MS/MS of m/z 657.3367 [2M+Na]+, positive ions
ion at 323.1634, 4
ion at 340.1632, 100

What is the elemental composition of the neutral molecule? C17H23N3O3. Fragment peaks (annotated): 340.1632 C17H23N3NaO3+. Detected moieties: amide, pyridine, pyrrolidine. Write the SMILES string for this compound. c1(OC2CCC2)cc(C(=O)N2CCCC2C(=O)N(C)C)ccn1. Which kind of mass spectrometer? Bruker timsTOF Pro 2. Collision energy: 20/40/60 eV combined. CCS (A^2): 259.0.
